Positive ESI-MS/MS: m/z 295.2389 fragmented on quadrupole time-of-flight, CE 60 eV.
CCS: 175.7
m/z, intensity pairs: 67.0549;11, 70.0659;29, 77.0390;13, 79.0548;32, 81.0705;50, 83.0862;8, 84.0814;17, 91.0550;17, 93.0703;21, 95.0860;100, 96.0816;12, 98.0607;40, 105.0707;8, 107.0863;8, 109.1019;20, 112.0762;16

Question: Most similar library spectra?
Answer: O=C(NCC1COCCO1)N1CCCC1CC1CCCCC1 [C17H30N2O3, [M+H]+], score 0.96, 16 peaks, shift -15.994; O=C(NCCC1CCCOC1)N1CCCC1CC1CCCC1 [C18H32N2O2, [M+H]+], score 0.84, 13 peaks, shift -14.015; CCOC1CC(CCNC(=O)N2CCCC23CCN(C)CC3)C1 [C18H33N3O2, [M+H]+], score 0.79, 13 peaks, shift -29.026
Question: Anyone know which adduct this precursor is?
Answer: [M+H]+
Question: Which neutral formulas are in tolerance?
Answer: C10H30N8S (+0.7 ppm), C14H31FN2O3 (-0.8 ppm), C17H30N2O2 (+3.0 ppm), C10H27FN8O (+8.3 ppm); 6 CHNOPSFCl formulas within 10 ppm
Question: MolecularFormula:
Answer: C17H30N2O2
Question: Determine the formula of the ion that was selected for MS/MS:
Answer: C17H31N2O2+
Question: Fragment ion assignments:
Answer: 98.0607 C5H8NO+, 95.0860 C7H11+, 81.0705 C6H9+, 79.0548 C6H7+, 70.0659 C4H8N+
Question: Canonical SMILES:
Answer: C1COCCC1NC(=O)N1CCCC1CC1CCCCC1
Question: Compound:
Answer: 2-(cyclohexylmethyl)-N-(oxan-4-yl)pyrrolidine-1-carboxamide
